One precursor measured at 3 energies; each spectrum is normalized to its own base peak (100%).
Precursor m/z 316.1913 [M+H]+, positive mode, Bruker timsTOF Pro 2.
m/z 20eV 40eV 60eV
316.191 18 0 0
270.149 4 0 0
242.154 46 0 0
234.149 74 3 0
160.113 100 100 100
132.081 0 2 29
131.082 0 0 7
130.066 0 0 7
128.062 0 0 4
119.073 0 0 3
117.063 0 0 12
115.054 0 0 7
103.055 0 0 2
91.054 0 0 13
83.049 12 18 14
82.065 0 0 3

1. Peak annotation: 242.154 C16H20NO+, 234.149 C14H20NO2+, 160.113 C11H14N+, 132.081 C9H10N+, 91.054 C7H7+, 83.049 C5H7O+
2. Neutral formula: C19H25NO3
3. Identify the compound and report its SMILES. CCOC(=O)C1(Cc2ccccc2)CCCN1C(=O)C1CC1C
